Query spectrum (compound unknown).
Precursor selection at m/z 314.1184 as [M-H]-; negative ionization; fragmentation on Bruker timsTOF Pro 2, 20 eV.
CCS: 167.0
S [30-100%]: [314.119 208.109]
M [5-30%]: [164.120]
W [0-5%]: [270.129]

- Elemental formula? C13H21N3O4S
- Assigned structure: CCCS(=O)(=O)N1CCCC(c2nc(C(=O)O)c(C)[nH]2)C1
